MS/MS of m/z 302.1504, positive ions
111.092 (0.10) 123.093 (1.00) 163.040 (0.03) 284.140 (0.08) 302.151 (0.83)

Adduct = [M+H]+
Neutral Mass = 301.1426
Formula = C16H19N3O3
Neutral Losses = H2O (water) to 284.140
Smiles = Cc1ccc(C(=O)NCc2c(C)nn(C)c2C)cc1C(=O)O
Instrument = Bruker timsTOF Pro 2
Collision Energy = 20 eV
Ccs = 179.2
